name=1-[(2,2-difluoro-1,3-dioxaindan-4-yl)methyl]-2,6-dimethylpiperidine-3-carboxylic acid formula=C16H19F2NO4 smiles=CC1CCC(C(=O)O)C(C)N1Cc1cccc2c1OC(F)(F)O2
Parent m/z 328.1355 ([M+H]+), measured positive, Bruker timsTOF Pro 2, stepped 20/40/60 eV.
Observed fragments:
m/z 77.0390|15 [C6H5+],105.0339|31 [C7H5O+],156.1022|3 [C8H14NO2+],171.0258|98 [C8H5F2O2+],328.1363|100 [C16H20F2NO4+]
